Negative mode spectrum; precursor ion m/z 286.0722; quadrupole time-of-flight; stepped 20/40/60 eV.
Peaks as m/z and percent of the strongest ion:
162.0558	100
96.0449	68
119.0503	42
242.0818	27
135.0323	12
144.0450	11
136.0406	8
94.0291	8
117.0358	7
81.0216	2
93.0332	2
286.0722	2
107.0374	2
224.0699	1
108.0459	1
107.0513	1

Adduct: [M-H]-
Formula: C15H13NO5
Smiles: O=C(O)c1ccc(CNC(=O)C2Cc3ccccc3O2)o1
